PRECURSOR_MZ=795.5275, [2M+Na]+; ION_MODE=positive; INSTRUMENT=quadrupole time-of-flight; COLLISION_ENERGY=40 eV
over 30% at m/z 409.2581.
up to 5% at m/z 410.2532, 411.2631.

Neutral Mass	386.2682
Formula	C22H34N4O2
Fragments	409.2581 C22H34N4NaO2+
